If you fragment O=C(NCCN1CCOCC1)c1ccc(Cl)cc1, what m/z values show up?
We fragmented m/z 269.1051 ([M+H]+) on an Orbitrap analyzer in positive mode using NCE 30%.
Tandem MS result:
138.9945, 6.6 C7H4ClO+ / 182.0370, 100.0 C9H9ClNO+ / 269.1060, 2.6 C13H18ClN2O2+
